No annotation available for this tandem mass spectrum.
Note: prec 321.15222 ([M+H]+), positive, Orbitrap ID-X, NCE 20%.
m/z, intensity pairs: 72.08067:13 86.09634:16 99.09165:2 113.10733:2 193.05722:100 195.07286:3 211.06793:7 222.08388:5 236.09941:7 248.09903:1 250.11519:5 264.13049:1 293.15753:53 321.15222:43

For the [M+H]+ case the neutral comes to 321.15222 - 1.0073 = 320.1449 Da.
Elemental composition C16H18F2N4O (+0.2 ppm, RDBE 9), picked from 18 formulas within 5 ppm.
Main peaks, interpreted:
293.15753 C15H19F2N4+, loss of carbon monoxide (CO)
250.11519 C13H14F2N3+, loss of C3H5NO
236.09941 C12H12F2N3+, loss of C4H7NO
222.08388 C11H10F2N3+, loss of C5H9NO
193.05722 C10H7F2N2+, loss of C6H12N2O
86.09634 C5H12N+, loss of C11H7F2N3O
72.08067 C4H10N+, loss of C12H9F2N3O
Putative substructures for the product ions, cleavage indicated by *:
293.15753 *CN(Cc1ccn(-c2c(F)cccc2F)n1)CC(C)N(*)C
250.11519 *C(C)CN(*)Cc1ccn(-c2c(F)cccc2F)n1
236.09941 *CN(C*)Cc1ccn(-c2c(F)cccc2F)n1
193.05722 *Cc1ccn(-c2c(F)cccc2F)n1
Formula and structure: C16H18F2N4O; CC1CN(Cc2ccn(-c3c(F)cccc3F)n2)CC(=O)N1C
